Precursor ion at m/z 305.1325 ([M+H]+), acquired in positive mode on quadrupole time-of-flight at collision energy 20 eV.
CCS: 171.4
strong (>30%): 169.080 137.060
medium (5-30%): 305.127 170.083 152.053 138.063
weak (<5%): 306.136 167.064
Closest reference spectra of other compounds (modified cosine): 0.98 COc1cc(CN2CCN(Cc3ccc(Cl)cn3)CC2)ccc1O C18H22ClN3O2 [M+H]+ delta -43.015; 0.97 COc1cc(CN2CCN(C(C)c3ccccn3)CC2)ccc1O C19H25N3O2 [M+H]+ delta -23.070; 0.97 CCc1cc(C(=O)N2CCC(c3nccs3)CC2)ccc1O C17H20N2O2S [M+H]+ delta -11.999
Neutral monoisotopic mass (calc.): 304.1245
Provide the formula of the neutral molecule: C16H20N2O2S
Identify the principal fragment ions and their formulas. 169.080 C8H13N2S+, 152.053 C8H10NS+, 137.060 C8H9O2+
Neutral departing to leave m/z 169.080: C8H8O2
In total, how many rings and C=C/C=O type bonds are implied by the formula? 8
What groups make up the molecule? phenol, methoxy, tertiary amine, benzene ring, pyrrolidine, thiazole
Give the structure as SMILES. COc1cc(CN2CCCC2c2csc(C)n2)ccc1O
